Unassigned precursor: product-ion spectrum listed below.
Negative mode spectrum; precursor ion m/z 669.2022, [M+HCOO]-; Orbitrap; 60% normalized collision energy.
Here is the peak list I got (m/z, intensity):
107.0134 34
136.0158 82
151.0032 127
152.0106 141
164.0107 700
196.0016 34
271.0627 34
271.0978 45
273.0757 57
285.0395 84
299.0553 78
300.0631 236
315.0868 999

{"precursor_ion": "C30H37O17-", "fragments": "315.0868 C17H15O6-, 300.0631 C16H12O6-, 164.0107 C8H4O4-, 152.0106 C7H4O4-, 151.0032 C7H3O4-", "formula": "C29H36O15", "smiles": "COc1ccc(C2CC(=O)c3c(O)cc(OC4OC(COC5OC(C)C(O)C(O)C5O)C(O)C(O)C4O)cc3O2)cc1OC", "name": "Methyl hesperidin"}
